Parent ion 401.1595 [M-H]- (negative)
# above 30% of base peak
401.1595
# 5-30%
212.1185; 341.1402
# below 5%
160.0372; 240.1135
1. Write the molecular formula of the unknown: C21H21F3N4O
2. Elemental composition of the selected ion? C21H20F3N4O-
3. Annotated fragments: 341.1402 C21H17N4O-; 212.1185 C13H14N3-
4. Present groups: amide; tertiary amine; benzene ring; piperidine; imidazole; trifluoromethyl
5. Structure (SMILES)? O=C(CN1CCC(c2nc3ccccc3[nH]2)CC1)Nc1ccccc1C(F)(F)F
6. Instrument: Orbitrap ID-X
7. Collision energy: NCE 20
